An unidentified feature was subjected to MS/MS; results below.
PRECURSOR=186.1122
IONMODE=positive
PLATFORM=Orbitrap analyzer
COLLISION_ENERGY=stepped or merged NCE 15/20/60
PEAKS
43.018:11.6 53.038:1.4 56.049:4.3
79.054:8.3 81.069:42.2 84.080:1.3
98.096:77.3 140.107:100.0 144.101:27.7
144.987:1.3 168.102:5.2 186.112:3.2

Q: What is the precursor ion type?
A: [M+H]+
Q: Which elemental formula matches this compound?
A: C9H15NO3
Q: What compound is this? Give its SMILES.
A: O=C(C)NC(C(=O)O)C1CCCC1
